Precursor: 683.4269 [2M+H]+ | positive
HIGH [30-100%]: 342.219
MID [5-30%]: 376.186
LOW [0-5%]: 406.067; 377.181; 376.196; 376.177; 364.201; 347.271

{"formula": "C20H27N3O2", "precursor_ion": "C40H55N6O4+", "fragments": "342.219 C20H28N3O2+", "instrument": "Bruker timsTOF Pro 2", "collision_energy": "20 eV", "ccs": "261.4"}
